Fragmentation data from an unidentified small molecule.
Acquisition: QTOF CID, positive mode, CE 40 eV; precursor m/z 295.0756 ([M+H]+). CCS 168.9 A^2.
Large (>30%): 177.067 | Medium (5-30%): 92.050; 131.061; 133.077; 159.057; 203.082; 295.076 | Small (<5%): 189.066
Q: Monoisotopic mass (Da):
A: 294.0674
Q: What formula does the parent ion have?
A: C13H15N2O4S+
Q: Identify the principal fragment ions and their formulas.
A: 203.082 C11H11N2O2+; 177.067 C9H9N2O2+; 159.057 C9H7N2O+; 133.077 C8H9N2+; 131.061 C8H7N2+
Q: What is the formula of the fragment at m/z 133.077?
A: C8H9N2+
Q: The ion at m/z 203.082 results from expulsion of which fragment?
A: C2H4O2S
Q: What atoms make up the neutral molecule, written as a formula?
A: C13H14N2O4S
Q: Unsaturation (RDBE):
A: 8
Q: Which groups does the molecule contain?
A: carboxylic acid; benzene ring; imidazole
Q: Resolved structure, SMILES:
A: Cc1nc2cc(C(=O)O)ccc2n1C1CCS(=O)(=O)C1
